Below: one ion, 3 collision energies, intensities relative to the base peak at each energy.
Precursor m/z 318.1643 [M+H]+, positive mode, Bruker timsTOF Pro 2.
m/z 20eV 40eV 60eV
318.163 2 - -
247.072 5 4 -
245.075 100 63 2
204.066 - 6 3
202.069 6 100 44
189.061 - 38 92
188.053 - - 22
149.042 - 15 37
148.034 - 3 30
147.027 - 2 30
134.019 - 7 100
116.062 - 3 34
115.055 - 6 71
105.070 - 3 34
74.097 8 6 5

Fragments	245.075 C13H13N2OS+; 202.069 C12H12NS+; 189.061 C11H11NS+; 188.053 C11H10NS+
Formula	C17H23N3OS
Smiles	CCN(CC)C(=O)NCCc1nc(-c2ccccc2)c(C)s1
